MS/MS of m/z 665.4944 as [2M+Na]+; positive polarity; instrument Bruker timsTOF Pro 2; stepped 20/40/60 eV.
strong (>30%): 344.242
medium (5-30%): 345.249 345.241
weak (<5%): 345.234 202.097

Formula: C17H31N5O
Fragments: 344.242 C17H31N5NaO+
Smiles: CCN(CC)C1CCN(C(=O)Nc2c(C)nn(C(C)C)c2C)C1
